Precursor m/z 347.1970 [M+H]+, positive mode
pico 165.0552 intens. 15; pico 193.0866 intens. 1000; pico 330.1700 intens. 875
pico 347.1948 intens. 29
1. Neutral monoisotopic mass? 346.1893
2. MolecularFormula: C19H26N2O4
3. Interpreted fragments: 330.1700 C19H24NO4+; 193.0866 C11H13O3+
4. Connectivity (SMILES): CCOc1ccc(C(=O)NC2C3CCC(C3)C2C(N)=O)cc1OCC
5. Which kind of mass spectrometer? Bruker timsTOF Pro 2
6. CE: 20 eV
7. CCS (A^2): 189.2
